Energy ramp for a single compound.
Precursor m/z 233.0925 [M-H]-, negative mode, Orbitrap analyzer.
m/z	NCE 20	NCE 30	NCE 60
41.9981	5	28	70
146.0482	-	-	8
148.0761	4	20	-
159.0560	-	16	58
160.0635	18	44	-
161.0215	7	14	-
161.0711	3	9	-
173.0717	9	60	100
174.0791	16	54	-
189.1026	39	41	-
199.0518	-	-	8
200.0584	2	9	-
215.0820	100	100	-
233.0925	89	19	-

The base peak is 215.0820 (C12H11N2O2-) when the collision energy is low and 173.0717 (C10H9N2O-) when it is high.
fragments: 215.0820 C12H11N2O2-; 189.1026 C11H13N2O-; 174.0791 C10H10N2O-; 173.0717 C10H9N2O-; 160.0635 C9H8N2O-; 159.0560 C9H7N2O-
formula: C12H14N2O3
smiles: Cc1nc2onc(C)c2c(C)c1CCC(=O)O
